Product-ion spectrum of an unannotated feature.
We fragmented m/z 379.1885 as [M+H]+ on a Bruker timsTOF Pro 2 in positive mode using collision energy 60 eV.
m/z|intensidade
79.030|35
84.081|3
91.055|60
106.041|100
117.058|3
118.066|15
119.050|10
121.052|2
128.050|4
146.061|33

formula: C20H22N6O2
smiles: O=C(NCc1ccc(CN2CCCCC2)cc1)c1nc(-c2cnccn2)no1
